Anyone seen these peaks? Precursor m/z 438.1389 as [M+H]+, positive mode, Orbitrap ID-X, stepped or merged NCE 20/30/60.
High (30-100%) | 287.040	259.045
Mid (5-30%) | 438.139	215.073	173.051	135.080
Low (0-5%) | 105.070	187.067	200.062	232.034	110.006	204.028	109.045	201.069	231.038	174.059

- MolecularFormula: C22H20FN5O2S
- Inferred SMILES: COc1ccccc1CCNC(=O)CSc1nnc2ccc(-c3ccc(F)cc3)nn12
